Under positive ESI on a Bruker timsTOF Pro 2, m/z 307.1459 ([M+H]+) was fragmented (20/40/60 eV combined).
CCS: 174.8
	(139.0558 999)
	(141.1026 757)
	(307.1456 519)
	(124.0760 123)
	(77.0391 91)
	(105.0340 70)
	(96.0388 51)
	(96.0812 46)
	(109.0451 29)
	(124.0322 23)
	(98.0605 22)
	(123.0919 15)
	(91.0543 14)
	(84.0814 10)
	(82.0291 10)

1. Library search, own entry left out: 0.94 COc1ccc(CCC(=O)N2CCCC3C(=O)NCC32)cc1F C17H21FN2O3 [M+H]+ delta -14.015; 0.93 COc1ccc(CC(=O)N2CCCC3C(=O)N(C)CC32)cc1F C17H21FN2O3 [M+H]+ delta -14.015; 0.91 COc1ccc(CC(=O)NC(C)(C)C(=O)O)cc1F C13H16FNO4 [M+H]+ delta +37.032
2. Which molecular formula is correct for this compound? C16H19FN2O3
3. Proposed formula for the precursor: C16H20FN2O3+
4. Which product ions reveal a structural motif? 109.0451 = fluorobenzyl; 77.0391 = phenyl
5. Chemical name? (4aR,7aS)-1-[2-(3-fluoro-4-methoxyphenyl)acetyl]-octahydro-1H-pyrrolo[3,4-b]pyridin-5-one
6. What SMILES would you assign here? COc1ccc(CC(=O)N2CCCC3C(=O)NCC32)cc1F
